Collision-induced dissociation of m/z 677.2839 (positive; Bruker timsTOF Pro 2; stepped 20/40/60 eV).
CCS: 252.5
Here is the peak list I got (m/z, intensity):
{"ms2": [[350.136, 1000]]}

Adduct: [2M+Na]+
Neutral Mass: 327.1471
Formula: C19H21NO4
Fragments: 350.136 C19H21NNaO4+
